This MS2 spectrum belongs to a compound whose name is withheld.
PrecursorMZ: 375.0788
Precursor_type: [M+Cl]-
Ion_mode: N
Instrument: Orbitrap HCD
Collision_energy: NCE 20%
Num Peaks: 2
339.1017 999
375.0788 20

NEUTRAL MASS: 340.1093
PRECURSOR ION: C15H20ClN2O5S-
FRAGMENTS: 339.1017 C15H19N2O5S-
NEUTRAL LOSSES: ClH (hydrogen chloride) to 339.1017
FORMULA: C15H20N2O5S
RDBE: 7
GROUPS: lactone, amide, sulfonamide, benzene ring
SMILES: CC1(C)CC(CCC(=O)Nc2ccc(S(N)(=O)=O)cc2)C(=O)O1
